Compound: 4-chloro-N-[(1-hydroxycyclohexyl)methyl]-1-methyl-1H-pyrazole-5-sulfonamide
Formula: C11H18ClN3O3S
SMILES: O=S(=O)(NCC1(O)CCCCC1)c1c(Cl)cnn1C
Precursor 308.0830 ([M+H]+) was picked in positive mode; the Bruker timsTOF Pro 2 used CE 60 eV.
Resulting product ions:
**30-100%** 75.995, 81.045, 89.003, 115.006, 116.014, 117.022
**5-30%** 79.981, 90.011
Collision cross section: 166.6
